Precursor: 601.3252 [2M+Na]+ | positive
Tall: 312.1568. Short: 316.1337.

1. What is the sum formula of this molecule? C17H23NO3
2. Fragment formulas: 312.1568 C17H23NNaO3+
3. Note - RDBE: 7
4. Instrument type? Bruker timsTOF Pro 2
5. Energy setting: 20/40/60 eV combined
6. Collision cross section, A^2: 253.1
